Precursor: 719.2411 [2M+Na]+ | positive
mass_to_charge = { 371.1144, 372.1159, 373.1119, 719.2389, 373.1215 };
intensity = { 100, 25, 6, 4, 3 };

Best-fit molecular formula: C16H20N4O3S. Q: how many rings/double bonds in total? 9. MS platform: Bruker timsTOF Pro 2. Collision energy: 20 eV. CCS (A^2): 245.3.
